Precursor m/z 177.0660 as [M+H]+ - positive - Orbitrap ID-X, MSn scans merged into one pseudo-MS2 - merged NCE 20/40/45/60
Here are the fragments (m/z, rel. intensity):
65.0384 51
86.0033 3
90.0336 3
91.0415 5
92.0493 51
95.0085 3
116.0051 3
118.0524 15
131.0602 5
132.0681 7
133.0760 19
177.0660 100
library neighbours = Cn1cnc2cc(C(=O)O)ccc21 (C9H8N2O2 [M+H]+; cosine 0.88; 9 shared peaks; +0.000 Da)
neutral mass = 176.0586
candidate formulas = C9H8N2O2 (+0.8 ppm)
formula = C9H8N2O2
fragments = 133.0760 C8H9N2+, 132.0681 C8H8N2+, 131.0602 C8H7N2+, 118.0524 C7H6N2+
neutral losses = CO2 (carbon dioxide) to 133.0760; CH2O2 (formic acid (or H2O + CO)) to 131.0602
smiles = Cn1nc2ccccc2c1C(=O)O
